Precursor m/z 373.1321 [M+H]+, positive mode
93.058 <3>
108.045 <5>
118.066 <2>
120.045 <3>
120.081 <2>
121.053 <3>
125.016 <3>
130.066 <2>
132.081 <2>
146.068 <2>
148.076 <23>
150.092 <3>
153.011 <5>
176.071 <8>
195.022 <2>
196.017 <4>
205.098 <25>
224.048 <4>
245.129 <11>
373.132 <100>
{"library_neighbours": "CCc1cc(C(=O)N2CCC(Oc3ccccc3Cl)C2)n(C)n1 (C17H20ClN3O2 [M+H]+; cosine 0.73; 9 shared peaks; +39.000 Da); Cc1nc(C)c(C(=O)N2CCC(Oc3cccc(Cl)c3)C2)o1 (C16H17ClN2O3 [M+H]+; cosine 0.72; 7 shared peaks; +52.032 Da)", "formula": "C20H21ClN2O3", "fragments": "245.129 C14H17N2O2+, 205.098 C11H13N2O2+, 176.071 C10H10NO2+, 153.011 C8H6ClO+, 148.076 C9H10NO+", "diagnostic_ions": "125.016 = chlorobenzyl", "groups": "amide; benzene ring; pyridine; pyrrolidine; aryl chloride", "smiles": "O=C(C1CCOC1c1cccnc1)N1CCC(Oc2ccccc2Cl)C1", "name": "3-[(2S,3S)-3-[3-(2-chlorophenoxy)pyrrolidine-1-carbonyl]oxolan-2-yl]pyridine", "instrument": "Bruker timsTOF Pro 2", "collision_energy": "20/40/60 eV combined", "ccs": "181.3"}
